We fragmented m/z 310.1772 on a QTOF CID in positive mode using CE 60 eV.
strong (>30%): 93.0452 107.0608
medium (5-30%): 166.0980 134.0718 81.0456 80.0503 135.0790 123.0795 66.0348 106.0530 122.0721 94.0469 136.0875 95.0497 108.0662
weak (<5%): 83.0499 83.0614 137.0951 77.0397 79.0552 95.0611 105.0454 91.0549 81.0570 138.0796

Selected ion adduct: [M+H]+. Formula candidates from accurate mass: C16H19N7 (-0.9 ppm), C15H29ClFNS (+1.9 ppm), C15H23N3O4 (+3.5 ppm), C15H26ClF2NO (+9.1 ppm); 22 CHNOPSFCl formulas within 10 ppm. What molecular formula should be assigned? C15H23N3O4. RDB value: 6. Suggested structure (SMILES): O(C)Cc1nc(C)cc(NCC(C(=O)O)C2CCOCC2)n1. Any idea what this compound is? 3-{[2-(methoxymethyl)-6-methylpyrimidin-4-yl]amino}-2-(oxan-4-yl)propanoic acid.
